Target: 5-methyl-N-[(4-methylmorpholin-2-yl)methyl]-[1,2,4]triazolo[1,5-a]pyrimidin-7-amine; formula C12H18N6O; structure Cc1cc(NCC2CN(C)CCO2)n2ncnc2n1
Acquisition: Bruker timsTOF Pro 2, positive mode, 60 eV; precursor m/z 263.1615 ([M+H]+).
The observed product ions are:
# s (>30%)
93.045 109.052 135.068
# m (5-30%)
70.065 72.081 82.041 84.082 88.076 108.056 112.076 114.093 121.052 147.068 162.079 176.094
# w (<5%)
96.081
